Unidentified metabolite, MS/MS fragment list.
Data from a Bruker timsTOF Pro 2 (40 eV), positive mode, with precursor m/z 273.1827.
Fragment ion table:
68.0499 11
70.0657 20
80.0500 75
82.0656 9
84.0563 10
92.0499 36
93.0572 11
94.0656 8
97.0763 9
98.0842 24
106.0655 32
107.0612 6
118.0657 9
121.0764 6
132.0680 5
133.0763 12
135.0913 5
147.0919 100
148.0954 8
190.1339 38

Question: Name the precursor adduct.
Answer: [M+H]+
Question: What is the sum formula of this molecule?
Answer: C14H20N6
Question: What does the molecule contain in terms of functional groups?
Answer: tertiary amine; pyridine; piperazine
Question: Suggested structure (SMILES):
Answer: Cn1nncc1CN1CCN(Cc2ccncc2)CC1
